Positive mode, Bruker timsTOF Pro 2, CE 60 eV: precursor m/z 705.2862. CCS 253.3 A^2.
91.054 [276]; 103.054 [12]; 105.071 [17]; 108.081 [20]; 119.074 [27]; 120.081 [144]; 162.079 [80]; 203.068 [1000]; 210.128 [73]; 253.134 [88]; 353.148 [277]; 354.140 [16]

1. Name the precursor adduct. [2M+H]+
2. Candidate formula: C18H19F3N2O2
3. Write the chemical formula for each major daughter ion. 253.134 C16H17N2O+; 203.068 C10H10F3O+; 91.054 C7H7+
4. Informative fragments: 91.054 = benzyl/tropylium
5. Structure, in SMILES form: O=C(NCc1ccccc1)NCc1ccc(COCC(F)(F)F)cc1
6. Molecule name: 1-benzyl-3-({4-[(2,2,2-trifluoroethoxy)methyl]phenyl}methyl)urea
